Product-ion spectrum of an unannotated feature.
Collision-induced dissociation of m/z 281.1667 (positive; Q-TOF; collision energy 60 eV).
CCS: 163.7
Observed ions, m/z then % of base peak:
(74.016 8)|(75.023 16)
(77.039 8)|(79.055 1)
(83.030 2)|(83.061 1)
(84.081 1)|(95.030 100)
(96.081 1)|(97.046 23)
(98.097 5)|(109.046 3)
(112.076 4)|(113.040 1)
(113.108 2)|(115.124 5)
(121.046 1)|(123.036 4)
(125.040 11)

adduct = [M+H]+
formula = C15H21FN2O2
smiles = CC1CN(C(=O)CCOc2ccc(F)cc2)CC(C)N1
